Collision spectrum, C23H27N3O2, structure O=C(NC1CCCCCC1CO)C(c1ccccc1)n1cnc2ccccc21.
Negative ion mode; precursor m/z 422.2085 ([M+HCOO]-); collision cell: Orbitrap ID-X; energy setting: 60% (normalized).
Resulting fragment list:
```
41.9981 10 (CNO-)
44.0137 4 (CH2NO-)
44.9977 12
92.0502 7 (C6H6N-)
102.0346 24 (C7H4N-)
123.0813 4 (C8H11O-)
129.0456 42 (C8H5N2-)
145.0406 3
147.0563 68
173.0355 3
205.0772 9 (C14H9N2-)
206.0851 3 (C14H10N2-)
207.0929 100 (C14H11N2-)
```
